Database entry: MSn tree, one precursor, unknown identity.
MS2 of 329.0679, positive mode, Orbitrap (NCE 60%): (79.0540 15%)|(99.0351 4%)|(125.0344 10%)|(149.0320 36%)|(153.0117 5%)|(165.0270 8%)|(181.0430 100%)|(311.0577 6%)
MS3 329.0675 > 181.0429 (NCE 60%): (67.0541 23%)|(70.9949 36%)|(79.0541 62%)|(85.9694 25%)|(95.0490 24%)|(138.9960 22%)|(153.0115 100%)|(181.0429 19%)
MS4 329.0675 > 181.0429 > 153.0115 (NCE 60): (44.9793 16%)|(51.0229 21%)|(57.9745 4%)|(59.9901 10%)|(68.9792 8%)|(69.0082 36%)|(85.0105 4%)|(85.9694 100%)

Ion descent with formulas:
C13H12F3N4OS+ -(C5H3F3N2)-> C8H9N2OS+ -(C2H4)-> C6H5N2OS+
How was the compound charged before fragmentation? [M+H]+
Which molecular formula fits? C13H11F3N4OS
Report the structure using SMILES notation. O=C(Nc1nc2c(s1)CCCC2)c1nccc(C(F)(F)F)n1
